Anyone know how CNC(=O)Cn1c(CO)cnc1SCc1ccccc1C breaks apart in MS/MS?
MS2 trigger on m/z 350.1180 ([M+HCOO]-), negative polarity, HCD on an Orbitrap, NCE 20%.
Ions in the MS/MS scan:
LARGE: 137.0419 [C8H9S-]; 200.0484 [C7H10N3O2S-] | MEDIUM: 44.9976; 166.0609 [C7H8N3O2-]; 170.0380 [C6H8N3OS-]; 182.0380 [C7H8N3OS-]; 198.0328 [C7H8N3O2S-]; 304.1105 [C15H18N3O2S-]
